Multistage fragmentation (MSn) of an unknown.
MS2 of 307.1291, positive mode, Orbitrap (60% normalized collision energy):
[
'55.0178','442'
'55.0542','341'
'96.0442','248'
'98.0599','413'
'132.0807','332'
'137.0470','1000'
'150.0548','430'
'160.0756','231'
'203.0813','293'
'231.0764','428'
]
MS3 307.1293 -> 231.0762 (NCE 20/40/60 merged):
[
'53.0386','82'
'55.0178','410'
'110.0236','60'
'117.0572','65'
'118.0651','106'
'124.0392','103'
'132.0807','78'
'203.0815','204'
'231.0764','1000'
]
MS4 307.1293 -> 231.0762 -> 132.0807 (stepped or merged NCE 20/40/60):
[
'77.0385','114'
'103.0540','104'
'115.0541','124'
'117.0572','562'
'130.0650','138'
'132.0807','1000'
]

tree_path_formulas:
C15H19N2O5+ -(C3H8O2)-> C12H11N2O3+ -(C3HNO3)-> C9H10N+
How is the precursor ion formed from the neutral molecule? [M+H]+
Chemical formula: C15H18N2O5
Canonical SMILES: CCOC(=O)NCC1CC(=O)N(c2ccc3c(c2)OCO3)C1
